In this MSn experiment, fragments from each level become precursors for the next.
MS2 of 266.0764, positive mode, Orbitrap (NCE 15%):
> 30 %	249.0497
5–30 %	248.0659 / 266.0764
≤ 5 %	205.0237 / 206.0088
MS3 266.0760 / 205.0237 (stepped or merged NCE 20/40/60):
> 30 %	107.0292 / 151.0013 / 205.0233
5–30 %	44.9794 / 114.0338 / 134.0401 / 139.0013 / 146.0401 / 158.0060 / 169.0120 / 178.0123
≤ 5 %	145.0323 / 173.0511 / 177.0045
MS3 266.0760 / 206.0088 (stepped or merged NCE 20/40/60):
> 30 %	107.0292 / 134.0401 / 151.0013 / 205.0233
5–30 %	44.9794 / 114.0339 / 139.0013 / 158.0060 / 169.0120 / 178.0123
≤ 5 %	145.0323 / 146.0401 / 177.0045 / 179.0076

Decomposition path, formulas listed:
C12H13FN3OS+, minus C2H7NO gives C10H6FN2S+
1. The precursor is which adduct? [M+H]+
2. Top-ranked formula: C12H12FN3OS
3. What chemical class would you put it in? Azoles / Thiazoles
4. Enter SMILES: NCCNC(=O)c1ncsc1-c1cccc(F)c1
